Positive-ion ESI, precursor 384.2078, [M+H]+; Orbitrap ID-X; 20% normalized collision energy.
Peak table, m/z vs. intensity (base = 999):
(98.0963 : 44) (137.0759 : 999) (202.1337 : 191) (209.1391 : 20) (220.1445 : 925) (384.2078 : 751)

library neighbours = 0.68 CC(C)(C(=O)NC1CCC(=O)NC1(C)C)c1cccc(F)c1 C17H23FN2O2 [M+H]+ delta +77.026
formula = C22H26FN3O2
precursor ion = C22H27FN3O2+
smiles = CC(C)(C(=O)N1CCC(CNC(=O)c2ccccn2)CC1)c1ccc(F)cc1
